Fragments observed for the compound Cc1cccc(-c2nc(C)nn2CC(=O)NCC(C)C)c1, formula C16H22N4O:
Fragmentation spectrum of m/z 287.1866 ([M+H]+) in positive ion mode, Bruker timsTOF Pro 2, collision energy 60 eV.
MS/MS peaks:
• 174.103 → 999 = C10H12N3+;
• 172.088 → 39 = C10H10N3+;
• 144.082 → 42;
• 133.077 → 252;
• 132.069 → 39;
• 131.061 → 25;
• 118.066 → 693;
• 118.053 → 93;
• 117.058 → 221;
• 116.050 → 330;
• 106.066 → 233;
• 105.070 → 55;
• 103.055 → 23;
• 91.055 → 477 = C7H7+;
• 90.046 → 59 = C7H6+;
• 89.039 → 77 = C7H5+;
• 79.054 → 90 = C6H7+;
• 77.039 → 44 = C6H5+
